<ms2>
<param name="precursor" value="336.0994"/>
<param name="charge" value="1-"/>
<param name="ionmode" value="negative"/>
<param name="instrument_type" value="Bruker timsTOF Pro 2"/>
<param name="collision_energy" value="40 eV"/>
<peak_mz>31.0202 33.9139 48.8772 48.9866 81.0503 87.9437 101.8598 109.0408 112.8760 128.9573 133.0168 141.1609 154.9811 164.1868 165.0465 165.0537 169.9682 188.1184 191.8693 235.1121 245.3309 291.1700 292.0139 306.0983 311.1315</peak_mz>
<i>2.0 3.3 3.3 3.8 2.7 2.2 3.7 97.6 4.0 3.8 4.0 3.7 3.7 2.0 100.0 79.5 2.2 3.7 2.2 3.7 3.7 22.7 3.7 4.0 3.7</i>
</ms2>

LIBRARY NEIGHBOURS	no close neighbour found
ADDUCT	[M-H]-
NEUTRAL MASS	337.1081
FORMULA	C17H20ClNO4
FRAGMENTS	306.0983 C17H19ClO3-, 165.0537 C9H9O3-, 165.0465 C10H10Cl-
SMILES	O=C(O)CC1CN(C(=O)C2(c3cccc(Cl)c3)CCC2)CCO1
